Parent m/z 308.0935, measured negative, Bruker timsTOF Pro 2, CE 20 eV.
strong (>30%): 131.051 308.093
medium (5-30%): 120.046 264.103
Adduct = [M-H]-
Neutral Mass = 309.1001
Formula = C18H15NO4
Fragments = 264.103 C17H14NO2-, 131.051 C9H7O-, 120.046 C7H6NO-
Rdbe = 12
Groups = carboxylic acid, amide, benzene ring, furan
Smiles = N(CCc1cc2ccccc2o1)C(=O)c1ccc(C(=O)O)cc1
